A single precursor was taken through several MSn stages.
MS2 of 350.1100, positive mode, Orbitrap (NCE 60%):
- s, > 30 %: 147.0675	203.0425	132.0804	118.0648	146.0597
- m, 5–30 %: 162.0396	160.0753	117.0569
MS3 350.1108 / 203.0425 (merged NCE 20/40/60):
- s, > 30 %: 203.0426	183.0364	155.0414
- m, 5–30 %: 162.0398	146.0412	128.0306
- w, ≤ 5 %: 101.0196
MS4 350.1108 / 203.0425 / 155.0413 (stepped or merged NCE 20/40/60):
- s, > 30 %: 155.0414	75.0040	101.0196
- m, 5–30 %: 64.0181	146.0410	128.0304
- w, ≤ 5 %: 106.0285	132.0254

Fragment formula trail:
C17H15F3N3O2+, minus C9H9NO gives C8H6F3N2O+, minus CHFO gives C7H5F2N2+
ADDUCT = [M+H]+
FORMULA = C17H14F3N3O2
NAME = EiM08-38345
SMILES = Cn1ccc2c(OCC(=O)Nc3ccc(C(F)(F)F)nc3)cccc21
